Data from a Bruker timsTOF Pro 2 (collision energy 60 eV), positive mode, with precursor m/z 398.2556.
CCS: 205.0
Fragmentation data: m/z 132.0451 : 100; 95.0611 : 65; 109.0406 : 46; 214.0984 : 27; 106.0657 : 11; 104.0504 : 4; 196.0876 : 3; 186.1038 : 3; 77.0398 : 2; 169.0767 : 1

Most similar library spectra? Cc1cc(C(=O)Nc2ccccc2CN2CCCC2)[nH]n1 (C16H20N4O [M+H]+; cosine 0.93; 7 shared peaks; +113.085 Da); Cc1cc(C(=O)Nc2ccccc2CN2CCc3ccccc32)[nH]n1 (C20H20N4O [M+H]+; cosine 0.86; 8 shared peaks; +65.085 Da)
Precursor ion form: [M+H]+
Molecular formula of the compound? C22H31N5O2
Which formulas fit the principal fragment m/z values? 214.0984 C12H12N3O+, 132.0451 C8H6NO+, 109.0406 C5H5N2O+, 106.0657 C7H8N+, 95.0611 C5H7N2+
Connectivity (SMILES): Cc1cc(C(=O)Nc2ccccc2CN2CCCC(C(N)=O)C2)nn1C(C)(C)C
